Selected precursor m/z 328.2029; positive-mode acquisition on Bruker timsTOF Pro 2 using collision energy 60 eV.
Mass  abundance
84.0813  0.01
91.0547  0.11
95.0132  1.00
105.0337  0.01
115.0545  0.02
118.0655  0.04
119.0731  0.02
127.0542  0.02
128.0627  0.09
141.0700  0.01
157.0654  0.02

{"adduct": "[M+H]+", "formula": "C19H25N3O2", "smiles": "O=C(NCc1ccc(CN2CCN(CC)CC2)cc1)c1ccco1"}
